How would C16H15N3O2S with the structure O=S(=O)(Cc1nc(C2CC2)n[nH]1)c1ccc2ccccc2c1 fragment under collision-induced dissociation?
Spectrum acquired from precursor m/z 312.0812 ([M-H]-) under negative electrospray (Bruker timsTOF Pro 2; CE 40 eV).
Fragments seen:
127.054:100 143.050:14 191.017:43[C10H7O2S-]
Ion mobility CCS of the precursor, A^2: 238.8
